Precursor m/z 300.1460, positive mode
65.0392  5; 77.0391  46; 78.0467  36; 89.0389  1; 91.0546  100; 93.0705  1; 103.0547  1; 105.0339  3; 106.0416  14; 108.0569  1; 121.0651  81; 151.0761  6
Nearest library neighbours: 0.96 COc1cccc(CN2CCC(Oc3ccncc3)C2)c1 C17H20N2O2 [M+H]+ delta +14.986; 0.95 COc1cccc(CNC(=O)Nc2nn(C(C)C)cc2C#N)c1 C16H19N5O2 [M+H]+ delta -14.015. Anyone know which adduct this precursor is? [M+H]+. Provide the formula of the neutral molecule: C15H17N5O2. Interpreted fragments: 121.0651 C8H9O+; 91.0546 C7H7+; 77.0391 C6H5+. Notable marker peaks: 121.0651 = methoxybenzyl, 91.0546 = benzyl/tropylium, 77.0391 = phenyl. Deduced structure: O(C)c1ccc(CN(C)c2ccc3nncn3n2)c(OC)c1. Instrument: Bruker timsTOF Pro 2. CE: 60 eV. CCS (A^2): 172.7.
